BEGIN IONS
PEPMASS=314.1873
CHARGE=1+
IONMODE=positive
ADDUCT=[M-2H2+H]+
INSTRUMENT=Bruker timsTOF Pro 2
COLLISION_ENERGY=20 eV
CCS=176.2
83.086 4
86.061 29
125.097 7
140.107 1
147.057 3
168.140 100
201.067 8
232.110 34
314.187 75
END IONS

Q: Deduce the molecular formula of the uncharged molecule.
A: C18H27N3O2
Q: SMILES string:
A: CNC(=O)c1cccc(CCNC(=O)N2CCC(C)CC2C)c1
